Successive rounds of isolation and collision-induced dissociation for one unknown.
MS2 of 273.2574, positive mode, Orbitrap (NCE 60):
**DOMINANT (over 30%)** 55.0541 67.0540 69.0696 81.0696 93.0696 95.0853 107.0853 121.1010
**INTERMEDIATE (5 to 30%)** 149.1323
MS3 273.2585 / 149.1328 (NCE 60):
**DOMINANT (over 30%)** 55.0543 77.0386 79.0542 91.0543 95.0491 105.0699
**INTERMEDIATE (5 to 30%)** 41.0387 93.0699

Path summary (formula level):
C20H33+, minus C9H16 gives C11H17+
Adduct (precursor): [M+H-2H2O]+. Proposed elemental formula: C20H36O2. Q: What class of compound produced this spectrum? Prenol lipids / Diterpenoids. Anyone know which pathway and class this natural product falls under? Terpenoids > Diterpenoids > Labdane diterpenoids. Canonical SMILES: C=CC(C)(O)CCC1C(C)(O)CCC2C(C)(C)CCCC21C. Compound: Sclareol. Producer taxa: Salvia sclarea, Cistus creticus and 24 more.
